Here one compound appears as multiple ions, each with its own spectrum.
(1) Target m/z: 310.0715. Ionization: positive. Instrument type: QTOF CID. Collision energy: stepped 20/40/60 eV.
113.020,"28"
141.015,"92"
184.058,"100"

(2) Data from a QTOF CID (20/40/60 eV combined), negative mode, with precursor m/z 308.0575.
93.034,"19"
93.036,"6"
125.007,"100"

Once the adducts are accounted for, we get 309.0642 from 310.0715 as [M+H]+; 309.0648 from 308.0575 as [M-H]-.
Candidate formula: C15H13F2NO2S
Fragmentation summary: from the [M+H]+ precursor, 184.058 C9H8F2NO+, 141.015 C7H3F2O+, 113.020 C6H3F2+
2D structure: c1cccc(S(=O)CCNC(=O)c2cccc(F)c2F)c1
